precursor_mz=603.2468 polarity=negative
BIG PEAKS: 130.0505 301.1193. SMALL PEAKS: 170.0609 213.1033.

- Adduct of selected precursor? [2M-H]-
- What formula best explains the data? C16H18N2O4
- Interpreted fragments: 301.1193 C16H17N2O4-, 170.0609 C11H8NO-, 130.0505 C5H8NO3-
- Calc. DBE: 9
- Functional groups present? carboxylic acid, amide, benzene ring, indole, morpholine
- SMILES: Cc1cccc2c(CC(=O)N3CCOC(C(=O)O)C3)c[nH]c12
- Instrument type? Bruker timsTOF Pro 2
- Which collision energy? 40 eV
- Collision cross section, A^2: 228.2
